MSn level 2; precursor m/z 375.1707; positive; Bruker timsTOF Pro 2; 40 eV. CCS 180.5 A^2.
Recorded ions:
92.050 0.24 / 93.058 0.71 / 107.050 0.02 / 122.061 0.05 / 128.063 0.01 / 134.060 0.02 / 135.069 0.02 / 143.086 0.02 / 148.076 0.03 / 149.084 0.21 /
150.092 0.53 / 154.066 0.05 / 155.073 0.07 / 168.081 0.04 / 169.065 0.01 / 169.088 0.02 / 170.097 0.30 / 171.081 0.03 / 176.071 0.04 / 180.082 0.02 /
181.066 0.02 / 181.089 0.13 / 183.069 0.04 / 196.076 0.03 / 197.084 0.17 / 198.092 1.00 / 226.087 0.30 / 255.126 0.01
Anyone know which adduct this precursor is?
[M+H]+
Which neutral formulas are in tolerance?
C23H22N2O3 (+1.0 ppm), C13H31N2O6PS (-1.7 ppm), C13H29ClFN4O3P (-4.2 ppm), C19H18N8O (+8.2 ppm); 93 CHNOPSFCl formulas within 10 ppm
Predicted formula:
C23H22N2O3
How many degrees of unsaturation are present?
14
SMILES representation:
Cc1ccc2c(c1)OCCN2C(=O)Cc1cccc(OCc2cccnc2)c1
